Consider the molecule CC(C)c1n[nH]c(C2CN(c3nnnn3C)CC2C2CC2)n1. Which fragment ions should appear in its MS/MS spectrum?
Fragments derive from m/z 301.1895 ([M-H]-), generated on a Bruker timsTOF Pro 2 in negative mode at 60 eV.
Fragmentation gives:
91.0310 (7, C5H3N2-), 104.0374 (3, C6H4N2-), 105.0461 (6, C6H5N2-), 108.0568 (5, C5H6N3-), 109.0650 (2, C5H7N3-), 120.0564 (8, C6H6N3-), 123.0801 (10, C6H9N3-), 133.0760 (3, C8H9N2-), 136.0864 (4, C7H10N3-), 149.0957 (4, C8H11N3-), 160.0879 (100, C9H10N3-), 161.0954 (20, C9H11N3-), 174.1034 (39, C10H12N3-), 175.1142 (2), 176.1190 (51, C10H14N3-), 187.0974 (9), 188.1065 (4, C10H12N4-), 188.1212 (3), 190.1350 (8, C11H16N3-), 201.1148 (11, C11H13N4-)
